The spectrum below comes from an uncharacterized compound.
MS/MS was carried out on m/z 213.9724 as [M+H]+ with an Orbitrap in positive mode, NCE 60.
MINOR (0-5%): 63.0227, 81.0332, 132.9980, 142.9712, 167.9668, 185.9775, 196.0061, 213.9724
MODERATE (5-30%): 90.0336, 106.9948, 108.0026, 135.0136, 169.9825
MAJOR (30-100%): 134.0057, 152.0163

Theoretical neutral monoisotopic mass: 212.9651. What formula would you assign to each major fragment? 169.9825 C7H5ClNS+, 135.0136 C7H5NS+, 134.0057 C7H4NS+. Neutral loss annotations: CO2 (carbon dioxide) to 169.9825. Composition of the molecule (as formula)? C8H4ClNO2S. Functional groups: carboxylic acid, pyridine, thiophene, aryl chloride. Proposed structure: O=C(O)c1cc2c(Cl)cncc2s1.
